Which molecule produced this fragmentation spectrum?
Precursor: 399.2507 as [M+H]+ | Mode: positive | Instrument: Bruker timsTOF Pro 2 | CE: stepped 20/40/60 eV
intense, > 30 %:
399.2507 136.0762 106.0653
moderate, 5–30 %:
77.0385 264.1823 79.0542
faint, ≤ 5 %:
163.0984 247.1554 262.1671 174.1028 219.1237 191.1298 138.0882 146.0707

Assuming [M+H]+, what neutral mass results? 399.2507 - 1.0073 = 398.2434 Da.
Q: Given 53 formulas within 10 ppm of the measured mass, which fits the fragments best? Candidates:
C21H30N6O2 +1.0 ppm, 100%
C18H31FN6O3 -1.9 ppm, 100%
C19H35N4O3P -3.1 ppm, 100%
C16H31ClN10 +3.2 ppm, 100%
C19H29F3N6 +7.1 ppm, 100%
Tie-break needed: C21H30N6O2 = C16H31ClN10 on fragment coverage. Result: C21H30N6O2 (+1.0 ppm, RDBE 10).
Explaining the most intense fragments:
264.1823 C13H22N5O+, loss of C8H9NO
163.0984 C8H11N4+, loss of C13H20N2O2
136.0762 C8H10NO+, loss of C13H21N5O
106.0653 C7H8N+, loss of C14H23N5O2
77.0385 C6H5+, loss of C15H26N6O2
Fragment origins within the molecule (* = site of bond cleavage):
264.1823 *NC1CCN(c2nc(C(=O)N(C)C)nc(C)c2C)C1
136.0762 *Cc1cnc(C)cc1OC
106.0653 *Cc1cnc(C)cc1*
Everything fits COc1cc(C)ncc1CNC1CCN(c2nc(C(=O)N(C)C)nc(C)c2C)C1, a C21H30N6O2 molecule.
